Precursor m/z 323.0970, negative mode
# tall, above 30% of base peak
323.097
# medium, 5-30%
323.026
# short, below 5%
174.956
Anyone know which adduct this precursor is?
[M-H]-
Assigned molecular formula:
C17H16N4OS
MS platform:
Orbitrap ID-X
CE:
20% (normalized)
